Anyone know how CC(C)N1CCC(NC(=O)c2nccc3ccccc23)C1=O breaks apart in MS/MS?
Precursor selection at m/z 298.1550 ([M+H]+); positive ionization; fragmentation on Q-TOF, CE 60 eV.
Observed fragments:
75.023 (3),
77.039 (6),
84.044 (6),
101.039 (18),
128.050 (100)
Collision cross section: 170.3
